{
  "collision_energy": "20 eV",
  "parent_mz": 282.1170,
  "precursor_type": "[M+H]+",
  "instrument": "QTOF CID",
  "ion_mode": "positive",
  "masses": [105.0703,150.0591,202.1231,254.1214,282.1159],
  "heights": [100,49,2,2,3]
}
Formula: C14H19NO3S
Fragments: 150.0591 C5H12NO2S+; 105.0703 C8H9+
Smiles: Cc1ccccc1CC(=O)N(C)C1CCS(=O)(=O)C1
